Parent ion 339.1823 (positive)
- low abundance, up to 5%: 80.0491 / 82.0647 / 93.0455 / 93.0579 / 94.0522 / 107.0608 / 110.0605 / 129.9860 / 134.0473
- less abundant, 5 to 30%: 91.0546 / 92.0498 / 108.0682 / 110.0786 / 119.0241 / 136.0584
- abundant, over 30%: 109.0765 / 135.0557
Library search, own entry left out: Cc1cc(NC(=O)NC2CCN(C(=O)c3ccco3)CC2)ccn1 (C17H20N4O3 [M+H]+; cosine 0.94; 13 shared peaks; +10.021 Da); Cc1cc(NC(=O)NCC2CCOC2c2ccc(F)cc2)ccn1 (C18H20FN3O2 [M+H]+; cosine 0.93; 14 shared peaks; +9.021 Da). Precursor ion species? [M+H]+. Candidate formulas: C19H22N4O2 (+2.2 ppm), C9H23FN10OS (-3.2 ppm), C14H23ClN8 (+4.7 ppm), C12H27N4O5P (+9.2 ppm); 38 CHNOPSFCl formulas within 10 ppm. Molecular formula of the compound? C19H22N4O2. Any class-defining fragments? 91.0546 = benzyl/tropylium. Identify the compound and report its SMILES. Cc1cc(NC(=O)NCC2CC(=O)N(Cc3ccccc3)C2)ccn1. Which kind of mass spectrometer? Bruker timsTOF Pro 2. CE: 60 eV. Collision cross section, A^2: 178.5.
